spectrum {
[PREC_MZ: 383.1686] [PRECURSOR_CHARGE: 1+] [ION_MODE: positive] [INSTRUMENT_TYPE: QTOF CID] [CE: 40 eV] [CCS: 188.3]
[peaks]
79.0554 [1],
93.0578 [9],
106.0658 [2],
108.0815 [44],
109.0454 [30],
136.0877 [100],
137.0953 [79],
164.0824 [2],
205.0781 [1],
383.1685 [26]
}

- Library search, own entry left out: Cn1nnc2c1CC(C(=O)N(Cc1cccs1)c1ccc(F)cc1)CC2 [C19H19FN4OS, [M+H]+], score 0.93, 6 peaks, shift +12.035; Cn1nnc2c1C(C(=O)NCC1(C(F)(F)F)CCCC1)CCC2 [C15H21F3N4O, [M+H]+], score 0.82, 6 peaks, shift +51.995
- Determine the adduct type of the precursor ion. [M+H]+
- Mass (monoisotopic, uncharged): 382.1605
- Candidate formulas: C21H20F2N4O (+2.1 ppm), C10H22F4N6O5 (+6.7 ppm), C18H30ClF2O2P (-7.0 ppm), C19H28ClN2O2P (+9.5 ppm); 96 CHNOPSFCl formulas within 10 ppm
- Empirical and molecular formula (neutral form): C21H20F2N4O
- Moieties: amide; benzene ring; aryl fluoride
- Report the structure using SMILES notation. Cn1nnc2c1CC(C(=O)N(Cc1ccccc1F)c1ccc(F)cc1)CC2
